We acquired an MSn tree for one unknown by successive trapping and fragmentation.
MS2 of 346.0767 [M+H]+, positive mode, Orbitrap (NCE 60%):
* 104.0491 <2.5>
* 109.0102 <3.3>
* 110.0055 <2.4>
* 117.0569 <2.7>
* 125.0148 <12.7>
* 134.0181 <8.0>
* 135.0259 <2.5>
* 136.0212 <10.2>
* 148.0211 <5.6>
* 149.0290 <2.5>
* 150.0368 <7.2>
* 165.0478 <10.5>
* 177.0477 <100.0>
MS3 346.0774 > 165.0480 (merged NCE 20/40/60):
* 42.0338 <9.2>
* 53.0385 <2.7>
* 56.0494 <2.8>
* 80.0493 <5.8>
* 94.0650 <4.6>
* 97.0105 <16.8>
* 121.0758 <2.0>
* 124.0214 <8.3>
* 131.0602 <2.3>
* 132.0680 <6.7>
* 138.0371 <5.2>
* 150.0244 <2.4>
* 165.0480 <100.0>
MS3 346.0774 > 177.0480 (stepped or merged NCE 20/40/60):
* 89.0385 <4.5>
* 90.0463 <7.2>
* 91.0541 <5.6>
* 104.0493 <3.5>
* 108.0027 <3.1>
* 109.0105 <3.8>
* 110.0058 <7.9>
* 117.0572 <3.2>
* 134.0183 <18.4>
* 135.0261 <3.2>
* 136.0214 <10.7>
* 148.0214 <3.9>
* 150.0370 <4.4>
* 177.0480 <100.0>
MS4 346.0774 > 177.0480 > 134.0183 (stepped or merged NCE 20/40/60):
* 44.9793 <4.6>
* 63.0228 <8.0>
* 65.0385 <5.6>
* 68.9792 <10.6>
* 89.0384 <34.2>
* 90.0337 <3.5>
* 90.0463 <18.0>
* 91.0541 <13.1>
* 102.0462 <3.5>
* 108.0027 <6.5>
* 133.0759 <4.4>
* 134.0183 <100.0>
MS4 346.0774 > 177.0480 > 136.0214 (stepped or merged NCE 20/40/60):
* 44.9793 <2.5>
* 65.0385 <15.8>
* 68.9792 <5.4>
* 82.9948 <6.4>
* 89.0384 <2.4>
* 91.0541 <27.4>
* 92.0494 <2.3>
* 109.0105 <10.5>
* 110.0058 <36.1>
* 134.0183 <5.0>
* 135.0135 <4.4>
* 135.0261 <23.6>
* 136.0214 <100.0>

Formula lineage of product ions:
C17H17ClN3OS+ -(C9H8ClNO)-> C8H9N2S+
C17H17ClN3OS+ -(C8H8ClNO)-> C9H9N2S+ -(CH3N2)-> C8H6S+
C17H17ClN3OS+ -(C8H8ClNO)-> C9H9N2S+ -(C2H3N)-> C7H6NS+
1. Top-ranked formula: C17H16ClN3OS
2. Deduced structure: Cn1nc(-c2cccs2)cc1CNC(=O)Cc1ccccc1Cl
